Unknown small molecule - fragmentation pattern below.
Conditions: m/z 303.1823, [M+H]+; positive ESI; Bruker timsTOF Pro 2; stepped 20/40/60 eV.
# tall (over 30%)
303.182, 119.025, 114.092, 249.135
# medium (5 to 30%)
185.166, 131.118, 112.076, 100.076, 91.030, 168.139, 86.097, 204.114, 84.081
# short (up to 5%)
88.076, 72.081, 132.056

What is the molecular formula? C16H22N4O2
Connectivity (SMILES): CN1CCOC(CN(CC2CC2)C(=O)c2c[nH]c(C#N)c2)C1
Name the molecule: 5-cyano-N-(cyclopropylmethyl)-N-[(4-methylmorpholin-2-yl)methyl]-1H-pyrrole-3-carboxamide
